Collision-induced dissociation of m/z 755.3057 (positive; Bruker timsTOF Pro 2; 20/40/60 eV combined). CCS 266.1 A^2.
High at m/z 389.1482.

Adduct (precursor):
[2M+Na]+
Theoretical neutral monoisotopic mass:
366.1580
So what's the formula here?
C21H22N2O4
Major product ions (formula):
389.1482 C21H22N2NaO4+
From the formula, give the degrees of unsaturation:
12
